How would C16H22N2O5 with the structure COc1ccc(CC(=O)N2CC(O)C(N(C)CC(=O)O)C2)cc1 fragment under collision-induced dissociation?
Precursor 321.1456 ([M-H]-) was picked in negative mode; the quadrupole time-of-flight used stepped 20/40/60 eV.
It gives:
106.0424 / 10 (C7H6O-)
127.0869 / 8 (C6H11N2O-)
132.0211 / 15 (C8H4O2-)
147.0448 / 7 (C9H7O2-)
173.0930 / 100 (C7H13N2O3-)
206.0820 / 12 (C11H12NO3-)
262.1287 / 2
321.1462 / 95 (C16H21N2O5-)
